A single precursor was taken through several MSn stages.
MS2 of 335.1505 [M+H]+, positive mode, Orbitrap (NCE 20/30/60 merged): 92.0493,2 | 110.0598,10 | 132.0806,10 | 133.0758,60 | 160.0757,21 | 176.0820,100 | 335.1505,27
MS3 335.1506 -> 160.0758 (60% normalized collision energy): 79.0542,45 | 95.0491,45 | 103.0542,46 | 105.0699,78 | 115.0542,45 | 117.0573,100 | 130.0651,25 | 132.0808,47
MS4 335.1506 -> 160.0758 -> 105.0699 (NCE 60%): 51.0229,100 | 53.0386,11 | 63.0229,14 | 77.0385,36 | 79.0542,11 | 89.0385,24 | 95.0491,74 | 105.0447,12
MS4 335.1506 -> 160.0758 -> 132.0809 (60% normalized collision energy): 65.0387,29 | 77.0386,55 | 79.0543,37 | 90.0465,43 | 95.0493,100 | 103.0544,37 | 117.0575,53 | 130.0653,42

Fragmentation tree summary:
C19H19N4O2+ -(C9H9N3O)-> C10H10NO+ -(C2HNO)-> C8H9+
C19H19N4O2+ -(C9H9N3O)-> C10H10NO+ -(CO)-> C9H10N+
- So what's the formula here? C19H18N4O2
- Give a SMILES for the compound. Cc1ccc2ncc(C(=O)NC(C)c3ccc4c(c3)CC(=O)N4)n2c1
- Putative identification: 6-methyl-N-[1-(2-oxo-2,3-dihydro-1H-indol-5-yl)ethyl]imidazo[1,2-a]pyridine-3-carboxamide
